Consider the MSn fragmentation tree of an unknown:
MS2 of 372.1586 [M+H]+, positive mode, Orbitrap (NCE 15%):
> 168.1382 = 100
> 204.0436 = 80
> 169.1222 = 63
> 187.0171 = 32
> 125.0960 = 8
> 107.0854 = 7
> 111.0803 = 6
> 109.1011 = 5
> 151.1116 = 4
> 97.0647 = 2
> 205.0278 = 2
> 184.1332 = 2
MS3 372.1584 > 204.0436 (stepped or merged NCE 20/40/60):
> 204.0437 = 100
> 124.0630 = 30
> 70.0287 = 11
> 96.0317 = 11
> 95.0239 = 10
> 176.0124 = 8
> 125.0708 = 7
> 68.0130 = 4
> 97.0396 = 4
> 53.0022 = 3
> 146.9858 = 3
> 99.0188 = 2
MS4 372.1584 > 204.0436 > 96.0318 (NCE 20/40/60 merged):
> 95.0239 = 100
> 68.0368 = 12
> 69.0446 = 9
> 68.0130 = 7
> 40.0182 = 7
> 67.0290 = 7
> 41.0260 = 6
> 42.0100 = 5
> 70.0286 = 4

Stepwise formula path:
C16H26N3O5S+ -(C10H16O2)-> C6H10N3O3S+ -(C2H6NO2S)-> C4H4N2O+
{"formula": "C16H25N3O5S", "smiles": "CC(C)C1CC(CC(=O)NS(=O)(=O)c2cnn3c2OCCC3)CCO1"}
